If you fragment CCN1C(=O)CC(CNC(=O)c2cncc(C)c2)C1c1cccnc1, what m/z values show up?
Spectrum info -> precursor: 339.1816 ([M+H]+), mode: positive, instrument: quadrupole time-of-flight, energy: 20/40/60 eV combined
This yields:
339.182:100[C19H23N4O2+] 120.045:37[C7H6NO+] 92.051:31[C6H6N+] 191.119:27[C11H15N2O+] 118.066:9[C8H8N+] 149.072:5[C8H9N2O+] 146.061:4[C9H8NO+] 132.082:4[C9H10N+] 130.066:3[C9H8N+] 117.058:2[C8H7N+] 203.119:2[C12H15N2O+]
